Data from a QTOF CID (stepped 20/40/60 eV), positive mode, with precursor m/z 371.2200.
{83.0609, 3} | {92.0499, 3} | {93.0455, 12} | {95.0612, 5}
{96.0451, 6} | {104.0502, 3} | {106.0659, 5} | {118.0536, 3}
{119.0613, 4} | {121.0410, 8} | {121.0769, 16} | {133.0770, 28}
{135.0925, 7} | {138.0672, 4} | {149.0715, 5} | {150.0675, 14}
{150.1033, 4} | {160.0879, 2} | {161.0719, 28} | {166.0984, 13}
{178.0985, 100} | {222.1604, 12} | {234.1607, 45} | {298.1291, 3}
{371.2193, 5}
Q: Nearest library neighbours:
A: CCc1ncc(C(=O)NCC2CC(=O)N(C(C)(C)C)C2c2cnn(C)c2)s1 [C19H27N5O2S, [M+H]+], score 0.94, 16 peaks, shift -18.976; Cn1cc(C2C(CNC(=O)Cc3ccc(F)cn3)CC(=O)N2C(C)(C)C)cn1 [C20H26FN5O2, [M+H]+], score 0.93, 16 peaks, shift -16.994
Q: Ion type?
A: [M+H]+
Q: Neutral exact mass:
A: 370.2117
Q: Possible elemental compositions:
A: C10H28FN10O2P (+2.4 ppm), C19H26N6O2 (+2.7 ppm), C16H30N6O2S (-6.4 ppm); 51 CHNOPSFCl formulas within 10 ppm
Q: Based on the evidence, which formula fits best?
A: C19H26N6O2
Q: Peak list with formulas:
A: 234.1607 C13H20N3O+; 178.0985 C9H12N3O+; 161.0719 C9H9N2O+; 133.0770 C8H9N2+; 121.0769 C7H9N2+
Q: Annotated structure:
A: Cc1cnc(C(=O)NCC2CC(=O)N(C(C)(C)C)C2c2cnn(C)c2)cn1
